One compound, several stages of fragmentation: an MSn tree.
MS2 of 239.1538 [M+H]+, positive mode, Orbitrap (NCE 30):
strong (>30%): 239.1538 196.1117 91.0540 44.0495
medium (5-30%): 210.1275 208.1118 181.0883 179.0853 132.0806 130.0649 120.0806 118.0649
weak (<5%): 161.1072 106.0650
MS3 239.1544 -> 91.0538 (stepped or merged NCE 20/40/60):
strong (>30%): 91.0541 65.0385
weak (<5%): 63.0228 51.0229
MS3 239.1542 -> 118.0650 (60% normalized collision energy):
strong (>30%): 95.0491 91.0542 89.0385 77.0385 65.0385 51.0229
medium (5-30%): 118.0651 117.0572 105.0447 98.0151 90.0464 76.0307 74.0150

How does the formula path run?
C16H19N2+ -(C9H12N2)-> C7H7+
C16H19N2+ -(C8H11N)-> C8H8N+
FORMULA	C16H18N2
SMILES	CN1Cc2c(N)cccc2C(c2ccccc2)C1
NAME	Nomifensine
